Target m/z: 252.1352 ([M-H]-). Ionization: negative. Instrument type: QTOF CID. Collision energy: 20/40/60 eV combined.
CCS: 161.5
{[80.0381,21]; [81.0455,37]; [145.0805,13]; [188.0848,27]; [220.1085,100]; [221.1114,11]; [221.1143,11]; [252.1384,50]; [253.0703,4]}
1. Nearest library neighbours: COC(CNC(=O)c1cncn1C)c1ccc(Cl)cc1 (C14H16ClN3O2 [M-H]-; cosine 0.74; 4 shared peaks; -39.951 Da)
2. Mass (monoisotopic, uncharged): 253.1426
3. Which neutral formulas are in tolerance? C10H21F2N3S (+0.2 ppm), C12H19N3O3 (-0.7 ppm), C12H22ClF2N (+6.3 ppm), C8H15N9O (+10.0 ppm); 9 CHNOPSFCl formulas within 10 ppm
4. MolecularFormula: C12H19N3O3
5. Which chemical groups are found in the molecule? amide, methoxy, pyrrolidine, imidazole
6. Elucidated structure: COCC1CC(OC)CN1C(=O)c1c[nH]c(C)n1
